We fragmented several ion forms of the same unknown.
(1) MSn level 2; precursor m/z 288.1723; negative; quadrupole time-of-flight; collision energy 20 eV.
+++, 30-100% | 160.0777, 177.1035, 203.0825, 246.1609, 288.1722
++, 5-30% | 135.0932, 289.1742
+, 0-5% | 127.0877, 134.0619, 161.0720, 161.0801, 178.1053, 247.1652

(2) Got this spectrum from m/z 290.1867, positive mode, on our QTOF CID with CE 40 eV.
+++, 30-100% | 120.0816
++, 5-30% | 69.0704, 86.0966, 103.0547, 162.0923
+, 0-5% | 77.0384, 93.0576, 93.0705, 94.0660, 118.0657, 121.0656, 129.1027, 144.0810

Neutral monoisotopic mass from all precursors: 289.1796 from 288.1723 as [M-H]-; 289.1794 from 290.1867 as [M+H]+.
{"formula": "C16H23N3O2", "fragments": "from the [M-H]- precursor, 246.1609 C14H20N3O-; 203.0825 C11H11N2O2-; 177.1035 C10H13N2O-; 160.0777 C10H10NO-; 135.0932 C8H11N2-", "smiles": "CC(=O)Nc1cccc(C(C)NC(=O)NCC2CCC2)c1"}
